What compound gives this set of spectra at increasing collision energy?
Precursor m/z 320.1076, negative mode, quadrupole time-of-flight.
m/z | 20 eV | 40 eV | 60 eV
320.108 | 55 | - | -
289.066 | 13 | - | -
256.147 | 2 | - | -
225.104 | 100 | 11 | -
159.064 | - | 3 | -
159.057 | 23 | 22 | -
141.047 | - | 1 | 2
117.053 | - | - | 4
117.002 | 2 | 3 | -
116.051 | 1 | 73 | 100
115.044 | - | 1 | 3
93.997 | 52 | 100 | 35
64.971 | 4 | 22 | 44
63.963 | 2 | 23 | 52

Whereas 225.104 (C14H13N2O-) is the most intense fragment under gentle conditions, 116.051 (C8H6N-) prevails under harsh ones.
Question: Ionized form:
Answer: [M-H]-
Question: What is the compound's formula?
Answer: C15H19N3O3S
Question: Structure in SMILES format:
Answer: CNS(=O)(=O)CC1CCCN1C(=O)c1cc2ccccc2[nH]1
